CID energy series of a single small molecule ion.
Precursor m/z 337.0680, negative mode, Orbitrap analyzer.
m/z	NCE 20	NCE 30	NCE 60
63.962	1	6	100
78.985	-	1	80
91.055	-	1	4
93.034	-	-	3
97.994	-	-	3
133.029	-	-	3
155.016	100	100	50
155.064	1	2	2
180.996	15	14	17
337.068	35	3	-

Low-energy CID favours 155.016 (C7H7O2S-), whereas high-energy CID favours 63.962 (O2S-).
{"adduct": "[M-H]-", "fragments": "180.996 C8H5O3S-; 155.016 C7H7O2S-; 78.985 CH3O2S-; 63.962 O2S-", "formula": "C15H18N2O3S2", "smiles": "CC(C)(C)c1csc(NC(=O)CS(=O)(=O)c2ccccc2)n1"}
